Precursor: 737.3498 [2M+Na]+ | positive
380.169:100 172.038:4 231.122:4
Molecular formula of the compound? C18H23N5O3. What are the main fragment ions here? 380.169 C18H23N5NaO3+, 231.122 C10H16N4NaO+, 172.038 C8H7NNaO2+. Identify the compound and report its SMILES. COC1CC(c2nc(C3CC3)n[nH]2)N(C(=O)Cn2cccc(C)c2=O)C1. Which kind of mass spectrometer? Bruker timsTOF Pro 2. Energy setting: 60 eV. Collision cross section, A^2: 257.6.
